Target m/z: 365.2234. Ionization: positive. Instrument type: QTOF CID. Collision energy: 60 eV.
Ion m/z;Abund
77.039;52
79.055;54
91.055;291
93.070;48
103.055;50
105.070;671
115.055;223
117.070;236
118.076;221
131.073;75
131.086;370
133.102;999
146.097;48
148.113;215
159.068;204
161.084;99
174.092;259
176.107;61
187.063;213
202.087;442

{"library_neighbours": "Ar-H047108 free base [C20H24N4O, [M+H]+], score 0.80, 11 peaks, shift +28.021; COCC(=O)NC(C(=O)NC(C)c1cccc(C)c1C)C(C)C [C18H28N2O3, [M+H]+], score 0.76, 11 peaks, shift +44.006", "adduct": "[M+H]+", "candidate_formulas": "C13H29FN8OS (-2.2 ppm), C23H28N2O2 (+2.9 ppm), C20H32ClF3 (+4.6 ppm), C17H33FN2O3S (-9.5 ppm); 33 CHNOPSFCl formulas within 10 ppm", "formula": "C23H28N2O2", "precursor_ion": "C23H29N2O2+", "diagnostic_ions": "91.055 = benzyl/tropylium", "smiles": "Cc1ccc(C)c(C(C)N(C)C(=O)c2ccc3c(c2)C(C)(C)C(=O)N3C)c1"}
